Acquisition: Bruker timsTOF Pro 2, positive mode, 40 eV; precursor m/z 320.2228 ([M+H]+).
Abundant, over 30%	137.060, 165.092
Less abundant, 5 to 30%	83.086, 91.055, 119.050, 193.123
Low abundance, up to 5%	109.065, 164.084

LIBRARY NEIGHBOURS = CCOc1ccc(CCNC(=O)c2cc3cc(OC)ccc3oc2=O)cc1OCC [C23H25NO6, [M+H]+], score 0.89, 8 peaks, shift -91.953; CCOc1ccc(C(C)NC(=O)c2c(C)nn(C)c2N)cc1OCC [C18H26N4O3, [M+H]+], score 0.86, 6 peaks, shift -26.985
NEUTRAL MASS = 319.2147
FORMULA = C19H29NO3
PRECURSOR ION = C19H30NO3+
FRAGMENTS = 193.123 C12H17O2+, 165.092 C10H13O2+, 137.060 C8H9O2+, 119.050 C8H7O+, 109.065 C7H9O+, 91.055 C7H7+, 83.086 C6H11+
GROUPS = amide, benzene ring
SMILES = CCOc1ccc(CCNC(=O)C2CCCCC2)cc1OCC
